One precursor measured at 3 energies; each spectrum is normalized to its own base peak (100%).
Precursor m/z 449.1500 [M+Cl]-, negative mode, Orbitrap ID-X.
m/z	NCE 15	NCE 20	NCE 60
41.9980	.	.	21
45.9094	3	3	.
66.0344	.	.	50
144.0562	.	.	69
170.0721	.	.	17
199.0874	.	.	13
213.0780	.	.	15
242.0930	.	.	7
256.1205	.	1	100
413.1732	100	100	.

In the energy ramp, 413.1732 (C23H21N6O2-) starts as the base peak and 256.1205 (C13H14N5O-) ends as it.
Fragments	413.1732 C23H21N6O2-, 256.1205 C13H14N5O-, 213.0780 C11H9N4O-, 199.0874 C12H11N2O-, 144.0562 C8H6N3-, 66.0344 C4H4N-, 41.9980 CNO-
Formula	C23H22N6O2
Name	2-(1H-INDOL-3-YL)-1-{4-[5-(PYRIDIN-4-YL)-1H-PYRAZOLE-3-CARBONYL]PIPERAZIN-1-YL}ETHAN-1-ONE
Smiles	O=C(Cc1c[nH]c2ccccc12)N1CCN(C(=O)c2cc(-c3ccncc3)n[nH]2)CC1
